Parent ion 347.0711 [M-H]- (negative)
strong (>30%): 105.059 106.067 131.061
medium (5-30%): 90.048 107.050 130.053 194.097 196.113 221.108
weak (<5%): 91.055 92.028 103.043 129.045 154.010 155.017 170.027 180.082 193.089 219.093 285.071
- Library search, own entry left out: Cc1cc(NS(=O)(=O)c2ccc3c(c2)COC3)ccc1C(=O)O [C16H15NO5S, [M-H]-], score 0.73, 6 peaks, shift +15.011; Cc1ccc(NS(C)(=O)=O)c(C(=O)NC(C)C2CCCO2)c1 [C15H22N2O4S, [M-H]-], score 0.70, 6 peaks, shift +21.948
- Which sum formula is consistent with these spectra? C16H16N2O5S
- The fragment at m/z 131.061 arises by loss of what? C8H8O5S
- Structure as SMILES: Cc1cc(S(=O)(=O)Nc2cccc(C)c2C(N)=O)ccc1C(=O)O
- MS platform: Bruker timsTOF Pro 2
- Which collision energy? 60 eV
- Collision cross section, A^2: 168.3
